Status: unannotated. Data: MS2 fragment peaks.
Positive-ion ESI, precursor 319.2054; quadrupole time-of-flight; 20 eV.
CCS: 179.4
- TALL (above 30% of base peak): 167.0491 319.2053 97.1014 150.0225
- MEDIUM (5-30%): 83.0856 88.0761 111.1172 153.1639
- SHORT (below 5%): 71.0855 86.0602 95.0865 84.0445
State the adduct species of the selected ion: [M+H]+. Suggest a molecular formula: C15H30N2O3S. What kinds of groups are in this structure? sulfonamide; morpholine. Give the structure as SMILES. CCC(C)(C)C1CCC(NS(=O)(=O)N2CCOCC2)CC1.
